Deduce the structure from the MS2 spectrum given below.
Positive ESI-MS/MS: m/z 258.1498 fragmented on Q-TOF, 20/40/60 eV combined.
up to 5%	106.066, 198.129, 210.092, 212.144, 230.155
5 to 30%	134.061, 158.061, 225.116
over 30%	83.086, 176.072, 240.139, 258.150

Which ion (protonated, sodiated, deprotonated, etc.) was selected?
[M+H-NH3]+
Annotated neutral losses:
H2O (water) to 240.139
Write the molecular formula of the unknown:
C16H22N2O2
Rings/DBs:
7
Which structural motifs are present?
amide; benzene ring
Enter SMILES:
Cc1cccc(NC(=O)CC(C)(C)C2CC2)c1C(N)=O
